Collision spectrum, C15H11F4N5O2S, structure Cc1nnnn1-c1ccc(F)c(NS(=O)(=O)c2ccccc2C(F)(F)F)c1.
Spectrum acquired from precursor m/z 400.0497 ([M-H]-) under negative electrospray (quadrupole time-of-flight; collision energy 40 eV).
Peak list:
(116.025;6)
(142.041;5) = C8H4N3-
(143.049;29)
(144.020;5)
(145.027;100) = C7H4F3-
(149.039;5)
(163.055;17)
(164.063;12)
(204.057;7)
(208.045;5)
(208.990;9) = C7H4F3O2S-
(233.040;7)
(234.049;5)
(248.061;17)
(268.070;38)
(272.045;5)
(273.053;66)
(287.068;8)
(293.064;6)
(357.025;23)
Collision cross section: 176.8
